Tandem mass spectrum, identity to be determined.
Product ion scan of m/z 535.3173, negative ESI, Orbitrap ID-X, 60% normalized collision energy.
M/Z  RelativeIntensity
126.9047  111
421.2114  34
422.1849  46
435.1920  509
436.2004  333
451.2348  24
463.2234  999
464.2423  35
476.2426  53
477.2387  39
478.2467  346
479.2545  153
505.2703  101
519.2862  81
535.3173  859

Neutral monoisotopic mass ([M-H]-): 535.3173 + 1.0073 = 536.3246 Da
Formula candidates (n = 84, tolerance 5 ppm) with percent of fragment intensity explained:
C32H44N2O5 -0.8 ppm, 95%
C25H44N8O3S -2.1 ppm, 95%
C33H40N6O -3.3 ppm, 96%
No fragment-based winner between C33H40N6O and C32H44N2O5; C33H40N6O is assigned (-3.3 ppm, RDBE 17).
Observed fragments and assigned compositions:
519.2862 C32H35N6O-, loss of CH4
505.2703 C31H33N6O-, loss of C2H6
479.2545 C29H31N6O-, loss of butene (C4H8)
478.2467 C29H30N6O-, loss of C4H9
477.2387 C29H29N6O-, loss of C4H10
476.2426 C30H30N5O-, loss of C3H9N
464.2423 C29H30N5O-, loss of C4H9N
463.2234 C28H27N6O-, loss of C5H12
422.1849 C25H22N6O-, loss of C8H17
These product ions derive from CN1CCN(c2ccc3nc(-c4ccc5nc(-c6cc(C(C)(C)C)c(O)c(C(C)(C)C)c6)[nH]c5c4)[nH]c3c2)CC1, molecular formula C33H40N6O.
